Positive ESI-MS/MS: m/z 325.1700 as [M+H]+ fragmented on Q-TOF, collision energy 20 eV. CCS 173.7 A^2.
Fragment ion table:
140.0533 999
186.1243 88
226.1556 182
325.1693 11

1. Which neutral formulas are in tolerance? C16H30Cl2O2 (+1.4 ppm), C15H24N4O2S (+2.2 ppm), C10H22F2N8S (-8.9 ppm), C12H20N8O3 (-9.6 ppm); 32 CHNOPSFCl formulas within 10 ppm
2. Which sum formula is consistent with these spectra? C15H24N4O2S
3. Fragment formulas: 226.1556 C11H20N3O2+; 186.1243 C8H16N3O2+; 140.0533 C7H10NS+
4. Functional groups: amide, secondary amine, piperazine, thiazole
5. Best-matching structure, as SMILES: CC(=O)N1CCN(C(=O)CNC(C)(C)c2ncc(C)s2)CC1
